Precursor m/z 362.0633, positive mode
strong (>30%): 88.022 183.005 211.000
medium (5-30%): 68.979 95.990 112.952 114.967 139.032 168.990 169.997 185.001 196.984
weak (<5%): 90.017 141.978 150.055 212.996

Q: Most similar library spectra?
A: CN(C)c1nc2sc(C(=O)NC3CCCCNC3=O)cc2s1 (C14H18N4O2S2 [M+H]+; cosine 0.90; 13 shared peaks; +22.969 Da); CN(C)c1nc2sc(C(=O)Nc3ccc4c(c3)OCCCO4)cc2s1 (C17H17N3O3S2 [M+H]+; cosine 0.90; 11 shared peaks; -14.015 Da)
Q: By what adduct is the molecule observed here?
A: [M+H]+
Q: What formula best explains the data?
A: C16H15N3O3S2
Q: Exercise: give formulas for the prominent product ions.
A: 211.000 C8H7N2OS2+; 196.984 C7H5N2OS2+; 183.005 C7H7N2S2+; 169.997 C6H6N2S2+; 168.990 C6H5N2S2+
Q: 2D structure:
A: CN(C)c1nc2sc(C(=O)Nc3ccc4c(c3)OCCO4)cc2s1
Q: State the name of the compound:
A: N-(2,3-dihydro-1,4-benzodioxin-6-yl)-2-(dimethylamino)thieno[2,3-d][1,3]thiazole-5-carboxamide
Q: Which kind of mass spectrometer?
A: Bruker timsTOF Pro 2
Q: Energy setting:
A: 60 eV
Q: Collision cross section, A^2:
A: 185.7
